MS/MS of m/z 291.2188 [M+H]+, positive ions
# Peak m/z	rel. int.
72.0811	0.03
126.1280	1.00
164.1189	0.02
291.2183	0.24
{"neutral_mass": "290.2107", "formula": "C16H26N4O", "smiles": "Cc1c(C2CC2)n[nH]c1NC(=O)C(C)N1CCCCCC1", "name": "2-(azepan-1-yl)-N-(3-cyclopropyl-4-methyl-1H-pyrazol-5-yl)propanamide", "instrument": "Bruker timsTOF Pro 2", "collision_energy": "stepped 20/40/60 eV", "ccs": "173.4"}
